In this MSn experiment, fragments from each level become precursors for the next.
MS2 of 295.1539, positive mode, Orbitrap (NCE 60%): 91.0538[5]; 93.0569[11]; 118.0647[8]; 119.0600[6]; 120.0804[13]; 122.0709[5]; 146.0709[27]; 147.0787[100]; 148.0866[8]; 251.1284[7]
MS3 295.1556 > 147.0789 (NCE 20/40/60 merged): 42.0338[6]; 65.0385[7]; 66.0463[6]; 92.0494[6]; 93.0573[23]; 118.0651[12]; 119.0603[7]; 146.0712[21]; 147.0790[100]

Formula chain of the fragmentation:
C17H19N4O+ -(C9H10NO)-> C8H9N3+
{"adduct": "[M+H]+", "formula": "C17H18N4O", "smiles": "Cc1cccc(N(C)C(=O)c2cc(C)nc3n[nH]c(C)c23)c1"}
